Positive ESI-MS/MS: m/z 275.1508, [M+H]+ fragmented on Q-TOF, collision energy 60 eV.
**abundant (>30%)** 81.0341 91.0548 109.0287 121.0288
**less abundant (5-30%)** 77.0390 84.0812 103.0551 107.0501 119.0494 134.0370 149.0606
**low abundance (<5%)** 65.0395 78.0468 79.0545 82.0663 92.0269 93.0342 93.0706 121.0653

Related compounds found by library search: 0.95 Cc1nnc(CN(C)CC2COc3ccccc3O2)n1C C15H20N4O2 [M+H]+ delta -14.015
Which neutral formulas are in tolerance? C14H18N4O2 (+2.0 ppm), C12H23N2O3P (-4.0 ppm), C8H20F2N4O4 (-6.3 ppm); 12 CHNOPSFCl formulas within 10 ppm
Which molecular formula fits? C14H18N4O2
Determine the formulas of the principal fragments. 149.0606 C9H9O2+, 121.0288 C7H5O2+, 119.0494 C8H7O+, 109.0287 C6H5O2+, 91.0548 C7H7+, 84.0812 C5H10N+, 81.0341 C5H5O+, 77.0390 C6H5+
Putative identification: [(2,3-dihydro-1,4-benzodioxin-2-yl)methyl](methyl)[(1-methyl-1H-1,2,4-triazol-5-yl)methyl]amine
Canonical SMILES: CN(Cc1ncnn1C)CC1COc2ccccc2O1
